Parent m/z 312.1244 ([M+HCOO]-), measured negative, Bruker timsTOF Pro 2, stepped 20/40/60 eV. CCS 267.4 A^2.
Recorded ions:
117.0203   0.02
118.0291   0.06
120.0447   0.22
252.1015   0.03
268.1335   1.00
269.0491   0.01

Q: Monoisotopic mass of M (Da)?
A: 267.1271
Q: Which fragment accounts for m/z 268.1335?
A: C14H19FNO3-
Q: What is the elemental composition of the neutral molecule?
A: C14H18FNO3
Q: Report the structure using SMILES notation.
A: O=C(O)C1CCCN1CCCOc1ccc(F)cc1
